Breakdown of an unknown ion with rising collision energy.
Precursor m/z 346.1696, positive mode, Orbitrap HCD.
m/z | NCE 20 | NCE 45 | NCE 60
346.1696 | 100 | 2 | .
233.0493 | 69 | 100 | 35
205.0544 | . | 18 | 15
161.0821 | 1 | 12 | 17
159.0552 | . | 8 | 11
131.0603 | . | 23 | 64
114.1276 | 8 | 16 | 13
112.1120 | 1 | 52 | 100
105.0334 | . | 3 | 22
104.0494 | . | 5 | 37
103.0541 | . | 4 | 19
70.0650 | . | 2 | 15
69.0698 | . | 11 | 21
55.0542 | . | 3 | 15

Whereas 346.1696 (C17H24N5OS+) is the most intense fragment under gentle conditions, 112.1120 (C7H14N+) prevails under harsh ones.
adduct: [M+H]+
formula: C17H23N5OS
smiles: CC1CCCC(C)N1C(=O)CSc1nnc(-c2ccccc2)n1N
